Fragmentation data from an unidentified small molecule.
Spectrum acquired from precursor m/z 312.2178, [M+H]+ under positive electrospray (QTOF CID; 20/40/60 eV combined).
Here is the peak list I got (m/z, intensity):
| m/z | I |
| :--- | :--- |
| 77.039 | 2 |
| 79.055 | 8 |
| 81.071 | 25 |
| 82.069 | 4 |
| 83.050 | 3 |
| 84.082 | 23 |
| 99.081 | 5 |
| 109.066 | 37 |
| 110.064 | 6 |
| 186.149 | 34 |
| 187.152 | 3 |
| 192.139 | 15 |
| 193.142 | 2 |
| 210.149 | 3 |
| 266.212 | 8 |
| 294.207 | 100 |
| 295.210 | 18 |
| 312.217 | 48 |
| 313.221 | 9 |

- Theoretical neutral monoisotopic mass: 311.2097
- Identify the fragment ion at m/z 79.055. C6H7+
- Write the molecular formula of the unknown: C17H29NO4
- Unsaturation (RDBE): 4
- What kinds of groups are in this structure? amide, alcohol, piperidine
- Structure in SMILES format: O=C(N1CCC(OCC2CCOC2)CC1)C1(O)CCCCC1
